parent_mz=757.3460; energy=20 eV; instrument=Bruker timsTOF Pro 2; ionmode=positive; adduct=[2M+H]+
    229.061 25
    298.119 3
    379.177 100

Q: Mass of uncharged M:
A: 378.1692
Q: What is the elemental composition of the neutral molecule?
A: C21H22N4O3
Q: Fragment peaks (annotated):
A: 379.177 C21H23N4O3+, 229.061 C12H9N2O3+
Q: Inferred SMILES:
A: Cn1cccc1C1CCCN1C(=O)CNC(=O)c1cnc2ccccc2c1O
